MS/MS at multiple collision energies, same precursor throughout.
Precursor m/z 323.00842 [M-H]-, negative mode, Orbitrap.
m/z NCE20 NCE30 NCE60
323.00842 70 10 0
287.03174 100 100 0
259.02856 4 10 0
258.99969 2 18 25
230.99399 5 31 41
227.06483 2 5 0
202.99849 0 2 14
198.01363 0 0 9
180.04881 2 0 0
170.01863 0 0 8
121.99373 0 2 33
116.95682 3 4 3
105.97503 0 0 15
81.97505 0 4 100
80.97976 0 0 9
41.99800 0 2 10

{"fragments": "287.03174 C14H11N2OS2-; 121.99373 C5H2N2S-; 105.97503 C5NS-", "formula": "C14H13ClN2OS2", "smiles": "O=C(NN=Cc1ccc(Cl)s1)c1csc2c1CCCC2"}
